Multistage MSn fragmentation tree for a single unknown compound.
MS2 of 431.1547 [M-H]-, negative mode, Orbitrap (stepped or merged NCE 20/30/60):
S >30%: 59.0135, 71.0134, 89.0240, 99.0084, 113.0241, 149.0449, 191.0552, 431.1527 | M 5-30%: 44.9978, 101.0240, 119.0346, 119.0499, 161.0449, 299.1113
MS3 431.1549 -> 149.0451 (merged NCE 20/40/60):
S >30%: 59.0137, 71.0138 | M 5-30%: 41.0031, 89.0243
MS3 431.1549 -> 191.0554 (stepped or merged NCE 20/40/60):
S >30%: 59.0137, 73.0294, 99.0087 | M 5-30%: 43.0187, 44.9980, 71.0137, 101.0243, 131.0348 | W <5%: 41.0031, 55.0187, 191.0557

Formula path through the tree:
C19H27O11- -(C14H18O6)-> C5H9O5-
C19H27O11- -(C12H16O5)-> C7H11O6-
{"formula": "C19H28O11", "class": "Carbohydrates and carbohydrate conjugates", "smiles": "OCC1OC(OCCc2ccc(O)cc2)C(OC2OCC(O)(CO)C2O)C(O)C1O", "name": "Darendoside A", "reported_from": "Scutellaria orientalis, Ajuga decumbens"}
